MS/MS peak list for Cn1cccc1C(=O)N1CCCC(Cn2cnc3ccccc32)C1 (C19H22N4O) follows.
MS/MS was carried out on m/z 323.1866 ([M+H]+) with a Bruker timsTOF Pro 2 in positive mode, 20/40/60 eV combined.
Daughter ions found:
         m/z           RA          ion
    108.0449         1000      C6H6NO+
    323.1877          558   C19H23N4O+
    205.1339          183   C12H17N2O+
     80.0501           61       C5H6N+
    242.1293           45   C14H16N3O+
     94.0657           44       C6H8N+
    131.0607           29      C8H7N2+
    133.0764           23      C8H9N2+
